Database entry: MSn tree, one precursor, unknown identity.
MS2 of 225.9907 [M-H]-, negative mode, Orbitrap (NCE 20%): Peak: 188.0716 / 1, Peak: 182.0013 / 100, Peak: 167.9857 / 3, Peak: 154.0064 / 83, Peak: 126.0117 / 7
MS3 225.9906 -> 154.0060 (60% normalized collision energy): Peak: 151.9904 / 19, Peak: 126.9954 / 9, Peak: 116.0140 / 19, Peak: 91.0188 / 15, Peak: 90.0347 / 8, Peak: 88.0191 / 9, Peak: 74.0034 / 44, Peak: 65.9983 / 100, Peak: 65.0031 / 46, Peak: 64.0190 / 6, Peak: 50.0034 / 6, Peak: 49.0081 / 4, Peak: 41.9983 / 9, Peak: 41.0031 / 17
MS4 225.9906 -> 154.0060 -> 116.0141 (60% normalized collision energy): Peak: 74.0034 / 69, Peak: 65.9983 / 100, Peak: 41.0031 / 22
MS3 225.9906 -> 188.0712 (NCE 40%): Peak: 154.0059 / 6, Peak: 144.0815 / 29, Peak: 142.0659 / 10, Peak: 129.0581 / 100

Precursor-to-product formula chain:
C9H5ClNO4- -(C2O3)-> C7H5ClNO- -(ClH3)-> C7H2NO-
FORMULA	C9H6ClNO4
SMILES	O=C(O)Cn1c(=O)oc2ccc(Cl)cc21
